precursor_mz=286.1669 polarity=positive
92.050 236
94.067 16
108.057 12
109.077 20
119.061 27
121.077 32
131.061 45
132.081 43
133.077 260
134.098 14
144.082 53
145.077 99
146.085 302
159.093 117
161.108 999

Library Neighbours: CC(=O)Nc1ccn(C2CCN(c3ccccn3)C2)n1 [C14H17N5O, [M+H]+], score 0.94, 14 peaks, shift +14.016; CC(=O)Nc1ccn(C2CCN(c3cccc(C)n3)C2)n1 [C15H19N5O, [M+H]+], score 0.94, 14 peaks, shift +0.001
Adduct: [M+H]+
Formula: C15H19N5O
Smiles: CC(=O)Nc1ccn(C2CCN(c3cc(C)ccn3)C2)n1
Instrument: Bruker timsTOF Pro 2
Collision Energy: 40 eV
Ccs: 162.2
